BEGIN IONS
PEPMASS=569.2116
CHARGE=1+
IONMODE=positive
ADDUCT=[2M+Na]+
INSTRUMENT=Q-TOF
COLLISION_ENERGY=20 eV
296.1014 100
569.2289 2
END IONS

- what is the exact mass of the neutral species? 273.1113
- Which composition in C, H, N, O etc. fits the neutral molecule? C14H15N3O3
- Which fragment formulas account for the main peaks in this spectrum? 296.1014 C14H15N3NaO3+
